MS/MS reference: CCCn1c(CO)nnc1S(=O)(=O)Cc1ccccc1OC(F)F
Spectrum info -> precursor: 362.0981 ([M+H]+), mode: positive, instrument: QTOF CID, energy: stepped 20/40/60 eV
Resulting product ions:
+++ (above 30% of base peak): 109.0456 157.0467 [C8H7F2O+] 298.1368 362.0988 [C14H18F2N3O4S+] 218.0732. ++ (5-30%): 170.0655 278.1303 115.0549 83.0297 300.0454 [C11H11FN3O4S+] 116.0509 142.0658 236.0839 91.0549. + (below 5%): 107.0499 230.1290.
Ion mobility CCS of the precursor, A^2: 169.8
